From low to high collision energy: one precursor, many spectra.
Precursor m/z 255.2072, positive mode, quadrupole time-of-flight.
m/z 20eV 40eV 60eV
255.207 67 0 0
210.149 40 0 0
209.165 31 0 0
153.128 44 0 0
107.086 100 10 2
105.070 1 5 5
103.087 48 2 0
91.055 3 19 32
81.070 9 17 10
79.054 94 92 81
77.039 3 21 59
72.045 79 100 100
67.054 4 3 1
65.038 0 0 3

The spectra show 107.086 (C8H11+) as the strongest signal at low energy, with 72.045 (C3H6NO+) taking its place at high energy.
1. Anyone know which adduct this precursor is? [M+H]+
2. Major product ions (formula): 210.149 C12H20NO2+; 209.165 C12H21N2O+; 153.128 C10H17O+; 107.086 C8H11+; 103.087 C4H11N2O+; 91.055 C7H7+; 81.070 C6H9+; 79.054 C6H7+
3. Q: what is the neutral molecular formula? C14H26N2O2
4. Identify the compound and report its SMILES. CCOC1CC(N(C)C(=O)N(C)C)C12CCCC2
